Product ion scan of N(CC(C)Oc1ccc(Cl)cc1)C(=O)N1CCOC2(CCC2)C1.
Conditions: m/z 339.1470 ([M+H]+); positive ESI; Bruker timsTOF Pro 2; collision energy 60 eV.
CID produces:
mz_values = [67.0547, 70.0295, 80.0499, 82.0655, 84.0812, 85.0652, 100.0761, 128.1068]
intensity_values = [57, 63, 15, 51, 23, 48, 100, 21]
label = ["C5H7+", "C3H4NO+", "C5H6N+", "C5H8N+", "C5H10N+", "C5H9O+", "C5H10NO+", "C7H14NO+"]
CCS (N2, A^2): 184.9
